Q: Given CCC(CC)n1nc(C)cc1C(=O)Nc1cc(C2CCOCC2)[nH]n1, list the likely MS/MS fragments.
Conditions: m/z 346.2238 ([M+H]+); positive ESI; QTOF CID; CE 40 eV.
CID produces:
(83.0608, 3) C4H7N2+, (109.0403, 99) C5H5N2O+, (138.1037, 5) C7H12N3+, (150.1039, 10) C8H12N3+, (168.1141, 78) C8H14N3O+, (179.1189, 5) C10H15N2O+, (240.1256, 2) C13H14N5+, (258.1354, 100) C13H16N5O+, (276.1465, 8) C13H18N5O2+
